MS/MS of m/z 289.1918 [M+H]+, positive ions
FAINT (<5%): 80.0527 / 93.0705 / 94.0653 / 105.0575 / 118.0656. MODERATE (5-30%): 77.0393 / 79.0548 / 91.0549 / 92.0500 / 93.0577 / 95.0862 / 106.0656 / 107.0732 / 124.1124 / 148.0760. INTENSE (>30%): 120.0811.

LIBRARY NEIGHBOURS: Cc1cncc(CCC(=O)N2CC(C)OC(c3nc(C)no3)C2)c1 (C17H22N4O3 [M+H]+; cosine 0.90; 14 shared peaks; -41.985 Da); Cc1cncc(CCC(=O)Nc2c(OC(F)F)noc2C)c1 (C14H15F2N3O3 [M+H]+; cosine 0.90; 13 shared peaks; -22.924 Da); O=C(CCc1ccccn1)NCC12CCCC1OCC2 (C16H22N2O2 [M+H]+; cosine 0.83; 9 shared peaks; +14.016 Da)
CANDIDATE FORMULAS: C14H25FN2O3 (-1.4 ppm), C17H24N2O2 (+2.6 ppm), C15H29O3P (-3.2 ppm), C16H29ClO2 (-3.8 ppm), C12H24F4N2O (+7.1 ppm); 11 CHNOPSFCl formulas within 10 ppm
FORMULA: C17H24N2O2
FRAGMENTS: 148.0760 C9H10NO+, 124.1124 C8H14N+, 120.0811 C8H10N+, 107.0732 C7H9N+, 106.0656 C7H8N+, 92.0500 C6H6N+, 79.0548 C6H7+, 77.0393 C6H5+
GROUPS: amide, alcohol, pyridine, pyrrolidine
SMILES: Cc1cncc(CCC(=O)N2CCC(O)C23CCCC3)c1
NAME: 1-{4-hydroxy-1-azaspiro[4.4]nonan-1-yl}-3-(5-methylpyridin-3-yl)propan-1-one
INSTRUMENT: Bruker timsTOF Pro 2
COLLISION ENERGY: 60 eV
CCS: 175.2
